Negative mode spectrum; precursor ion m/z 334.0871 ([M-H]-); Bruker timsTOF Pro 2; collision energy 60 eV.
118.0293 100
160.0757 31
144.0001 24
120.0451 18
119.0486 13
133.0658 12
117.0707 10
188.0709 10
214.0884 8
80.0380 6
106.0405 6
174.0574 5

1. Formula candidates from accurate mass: C15H17N3O4S (+1.2 ppm), C8H14F5N7S (-2.3 ppm), C18H13F4NO (+3.1 ppm), C17H19Cl2N3 (-3.7 ppm), C14H20F2NO2PS (+7.0 ppm); 75 CHNOPSFCl formulas within 10 ppm
2. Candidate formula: C15H17N3O4S
3. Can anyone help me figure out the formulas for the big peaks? 160.0757 C10H10NO-, 144.0001 C4H4N2O2S-, 133.0658 C9H9O-, 119.0486 C8H7O-, 117.0707 C9H9-
4. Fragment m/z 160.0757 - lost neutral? C5H6N2O3S
5. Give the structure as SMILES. Cc1[nH]ncc1S(=O)(=O)N1CC(C(=O)O)C(c2ccccc2)C1
